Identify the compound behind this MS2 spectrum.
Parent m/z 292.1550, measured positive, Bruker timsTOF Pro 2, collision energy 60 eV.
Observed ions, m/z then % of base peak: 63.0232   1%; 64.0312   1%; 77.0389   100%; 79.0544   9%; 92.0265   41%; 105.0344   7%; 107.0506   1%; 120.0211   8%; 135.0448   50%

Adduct [M+H]+ -> M = 292.1550 - 1.0073 = 291.1477 Da
Only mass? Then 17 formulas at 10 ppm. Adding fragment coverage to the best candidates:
C16H21NO4 +2.3 ppm, 100%
C14H18FN5O -6.2 ppm, 100%
C16H22ClN3 -8.6 ppm, 74%
Equal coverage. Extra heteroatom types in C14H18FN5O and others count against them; C16H21NO4 stands (+2.3 ppm, RDBE 7).
Reading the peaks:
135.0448 C8H7O2+, loss of C8H15NO2; methylenedioxybenzyl or methoxybenzoyl
120.0211 C7H4O2+, loss of C9H18NO2
92.0265 C6H4O+, loss of C10H18NO3
79.0544 C6H7+, loss of C10H15NO4
77.0389 C6H5+, loss of C10H17NO4; phenyl
Explained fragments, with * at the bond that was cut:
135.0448 *C(=O)c1ccccc1OC
120.0211 *Oc1ccccc1C(*)=O
92.0265 *Oc1ccccc1*
79.0544 *c1ccccc1*
Confirmed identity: 3-[1-(2-methoxybenzoyl)piperidin-2-yl]propanoic acid, C16H21NO4, COc1ccccc1C(=O)N1CCCCC1CCC(=O)O
